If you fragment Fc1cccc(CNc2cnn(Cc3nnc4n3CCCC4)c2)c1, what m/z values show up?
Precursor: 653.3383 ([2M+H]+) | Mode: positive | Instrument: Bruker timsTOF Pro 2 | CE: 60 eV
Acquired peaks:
109.047/0.04(C7H6F+) 124.089/0.03(C6H10N3+) 136.087/0.87(C7H10N3+) 190.107/0.05(C9H12N5+) 204.095/0.07(C11H11FN3+) 327.173/1.00(C17H20FN6+)
